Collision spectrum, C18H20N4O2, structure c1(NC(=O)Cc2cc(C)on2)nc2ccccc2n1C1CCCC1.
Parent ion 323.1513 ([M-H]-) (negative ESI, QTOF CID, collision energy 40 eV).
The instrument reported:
82.030 16 = C4H4NO- | 96.045 8 = C5H6NO- | 131.050 2 | 132.056 100 = C7H6N3- | 170.076 2 | 200.119 7 = C12H14N3- | 204.067 2 | 281.149 5
Collision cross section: 182.7
